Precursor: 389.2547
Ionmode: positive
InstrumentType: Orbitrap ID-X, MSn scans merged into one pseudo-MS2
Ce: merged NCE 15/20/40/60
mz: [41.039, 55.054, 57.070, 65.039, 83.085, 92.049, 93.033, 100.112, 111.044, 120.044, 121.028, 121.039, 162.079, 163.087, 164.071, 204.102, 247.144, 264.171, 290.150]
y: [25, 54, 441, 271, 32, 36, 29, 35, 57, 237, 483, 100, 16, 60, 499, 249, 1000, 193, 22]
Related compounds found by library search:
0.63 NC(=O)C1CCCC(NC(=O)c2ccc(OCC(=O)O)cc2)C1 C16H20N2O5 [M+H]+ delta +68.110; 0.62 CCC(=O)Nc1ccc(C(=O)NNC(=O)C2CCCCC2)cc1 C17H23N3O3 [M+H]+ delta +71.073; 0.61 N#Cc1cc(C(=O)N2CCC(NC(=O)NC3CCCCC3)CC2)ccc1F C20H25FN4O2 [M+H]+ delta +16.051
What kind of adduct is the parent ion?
[M+H]+
What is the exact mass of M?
388.2474
Which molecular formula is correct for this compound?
C21H32N4O3
Motif-indicating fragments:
57.070 = butyl cation
Best-matching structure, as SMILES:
CC(C)(C)C(=O)Nc1ccc(C(=O)NCCNC(=O)NC2CCCCC2)cc1
